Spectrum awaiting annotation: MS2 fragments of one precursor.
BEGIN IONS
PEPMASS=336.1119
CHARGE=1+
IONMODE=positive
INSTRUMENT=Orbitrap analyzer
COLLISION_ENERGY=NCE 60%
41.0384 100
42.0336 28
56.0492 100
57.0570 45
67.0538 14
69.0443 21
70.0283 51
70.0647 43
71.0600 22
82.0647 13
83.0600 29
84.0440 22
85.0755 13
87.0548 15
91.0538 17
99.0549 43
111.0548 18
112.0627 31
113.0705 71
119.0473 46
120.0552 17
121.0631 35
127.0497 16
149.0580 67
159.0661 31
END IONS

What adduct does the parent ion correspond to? [M+H]+
Top-ranked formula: C14H17N5O3S
Groups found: amide, sulfonamide, piperazine, imidazole
In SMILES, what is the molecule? O=C(c1ccc2nccn2n1)N1CCN(S(=O)(=O)C2CC2)CC1
